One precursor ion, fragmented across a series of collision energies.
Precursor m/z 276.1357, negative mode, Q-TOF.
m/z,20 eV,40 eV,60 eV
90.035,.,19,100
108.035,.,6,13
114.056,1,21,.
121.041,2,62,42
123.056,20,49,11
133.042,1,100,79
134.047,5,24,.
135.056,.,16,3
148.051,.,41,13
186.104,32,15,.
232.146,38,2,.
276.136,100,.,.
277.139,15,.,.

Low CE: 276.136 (C14H18N3O3-) most intense. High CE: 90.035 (C6H4N-) most intense.
{"adduct": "[M-H]-", "fragments": "232.146 C13H18N3O-, 186.104 C11H12N3-, 148.051 C7H6N3O-, 135.056 C7H7N2O-, 133.042 C7H5N2O-, 123.056 C6H7N2O-, 121.041 C6H5N2O-, 114.056 C5H8NO2-", "formula": "C14H19N3O3", "smiles": "CCOc1ncnc2c1CN(C(C(=O)O)C1CC1)CC2"}
